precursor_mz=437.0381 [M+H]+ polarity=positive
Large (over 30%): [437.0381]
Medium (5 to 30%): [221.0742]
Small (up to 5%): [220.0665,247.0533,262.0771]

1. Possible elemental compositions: C10H14ClF5N2O9 (+0.1 ppm), C14H10Cl2N10O3 (-1.4 ppm), C17H10F6N2O3S (-1.9 ppm), C19H17ClN2O4S2 (-2.3 ppm), C13H6F6N8OS (+4.3 ppm); 191 CHNOPSFCl formulas within 5 ppm
2. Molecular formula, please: C19H17ClN2O4S2
3. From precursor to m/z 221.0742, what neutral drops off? C8H5ClO3S
4. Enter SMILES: CCOc1ccc(-c2csc(NC(=O)CS(=O)(=O)c3ccc(Cl)cc3)n2)cc1
5. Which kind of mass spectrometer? Orbitrap ID-X
6. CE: 20% (normalized)
